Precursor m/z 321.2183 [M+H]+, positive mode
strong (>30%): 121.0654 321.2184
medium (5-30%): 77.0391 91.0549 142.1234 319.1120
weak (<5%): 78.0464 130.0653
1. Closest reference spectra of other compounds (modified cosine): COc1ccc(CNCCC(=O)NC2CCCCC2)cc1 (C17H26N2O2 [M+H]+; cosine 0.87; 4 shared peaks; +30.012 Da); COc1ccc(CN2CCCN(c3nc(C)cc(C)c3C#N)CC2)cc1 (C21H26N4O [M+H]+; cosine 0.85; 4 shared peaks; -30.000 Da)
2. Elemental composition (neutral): C18H28N2O3
3. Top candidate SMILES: CCC1(C)COCCN1CC(=O)N(C)Cc1ccc(OC)cc1
4. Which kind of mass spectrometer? Bruker timsTOF Pro 2
5. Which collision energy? 20/40/60 eV combined
6. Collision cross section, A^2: 176.5
